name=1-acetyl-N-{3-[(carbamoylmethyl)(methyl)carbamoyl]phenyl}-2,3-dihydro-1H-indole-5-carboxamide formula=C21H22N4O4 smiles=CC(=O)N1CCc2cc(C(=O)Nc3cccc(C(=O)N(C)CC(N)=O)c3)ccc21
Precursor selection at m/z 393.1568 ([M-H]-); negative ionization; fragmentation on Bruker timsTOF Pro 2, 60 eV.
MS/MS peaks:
92.050,333
113.036,203
116.051,999
118.066,635
160.076,319
163.088,848
172.029,232
173.035,704
189.067,391
235.088,862
236.096,696
278.106,905
304.110,209
306.124,332
319.098,190
361.109,253
